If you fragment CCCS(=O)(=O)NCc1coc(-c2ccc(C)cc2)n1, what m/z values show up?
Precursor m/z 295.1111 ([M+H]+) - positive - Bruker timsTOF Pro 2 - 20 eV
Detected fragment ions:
Major, above 30% of base peak: 172.076 [C11H10NO+] | Moderate, 5-30%: 117.071 / 144.081 [C10H10N+] / 295.112 [C14H19N2O3S+]
CCS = 167.6
